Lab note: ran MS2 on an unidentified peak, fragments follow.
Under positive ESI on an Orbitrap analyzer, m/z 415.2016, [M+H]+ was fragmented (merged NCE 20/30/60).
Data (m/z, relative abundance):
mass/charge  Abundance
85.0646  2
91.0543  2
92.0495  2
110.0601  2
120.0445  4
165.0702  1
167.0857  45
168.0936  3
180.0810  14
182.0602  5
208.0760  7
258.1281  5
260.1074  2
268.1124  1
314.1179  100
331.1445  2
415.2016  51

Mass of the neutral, [M+H]+ basis: 415.2016 - 1.0073 = 414.1943 Da
For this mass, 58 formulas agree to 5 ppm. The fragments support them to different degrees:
C26H26N2O3 0.0 ppm, 100%
C19H26N8OS -1.7 ppm, 99%
C20H27N6O2P +2.4 ppm, 99%
C26H26N2O3 accounts for m/z 268.1124 as C20H14N+, something the runner-up C19H26N8OS cannot do.
Scoring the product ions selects C26H26N2O3 (mass error 0.0 ppm, RDBE 15).
Main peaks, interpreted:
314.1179 C21H16NO2+, loss of C5H11NO
258.1281 C19H16N+, loss of C7H11NO3
208.0760 C14H10NO+, loss of C12H17NO2
180.0810 C13H10N+, loss of C13H17NO3
167.0857 C13H11+, loss of C13H16N2O3
120.0445 C7H6NO+, loss of C19H21NO2
Assign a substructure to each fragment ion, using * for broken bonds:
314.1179 *C(=O)c1cccc(NC(=O)C(c2ccccc2)c2ccccc2)c1
208.0760 *NC(=O)C(c1ccccc1)c1ccccc1
167.0857 *C(c1ccccc1)c1ccccc1
Hence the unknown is O=C(NCC1CCCO1)c1cccc(NC(=O)C(c2ccccc2)c2ccccc2)c1, corresponding to C26H26N2O3.
